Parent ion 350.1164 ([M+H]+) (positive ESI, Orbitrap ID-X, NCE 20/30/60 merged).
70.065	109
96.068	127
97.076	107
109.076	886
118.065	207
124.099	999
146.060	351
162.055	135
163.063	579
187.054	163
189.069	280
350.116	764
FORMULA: C16H19N3O4S
SMILES: c1(C)nn(CC)c(C)c1S(=O)(=O)N1CCc2cc(C(=O)O)ccc21
